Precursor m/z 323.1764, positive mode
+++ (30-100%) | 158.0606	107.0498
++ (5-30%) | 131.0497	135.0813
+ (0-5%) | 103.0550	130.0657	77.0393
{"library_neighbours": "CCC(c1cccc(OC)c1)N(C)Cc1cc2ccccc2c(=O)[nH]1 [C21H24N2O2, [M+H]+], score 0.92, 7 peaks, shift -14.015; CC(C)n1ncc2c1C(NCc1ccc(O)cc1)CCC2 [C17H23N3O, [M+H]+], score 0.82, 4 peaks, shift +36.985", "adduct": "[M+H]+", "neutral_mass": "322.1681", "candidate_formulas": "C15H25F3N2S (+0.2 ppm), C20H22N2O2 (+3.1 ppm), C15H28FO4P (-5.6 ppm), C14H27ClN2O4 (+9.9 ppm); 28 CHNOPSFCl formulas within 10 ppm", "formula": "C20H22N2O2", "fragments": "158.0606 C10H8NO+; 135.0813 C9H11O+; 131.0497 C9H7O+; 107.0498 C7H7O+; 103.0550 C8H7+", "groups": "phenol; tertiary amine; benzene ring; pyridine", "smiles": "CC(Cc1ccc(O)cc1)N(C)Cc1cc2ccccc2c(=O)[nH]1", "instrument": "Bruker timsTOF Pro 2", "collision_energy": "40 eV", "ccs": "174.1"}
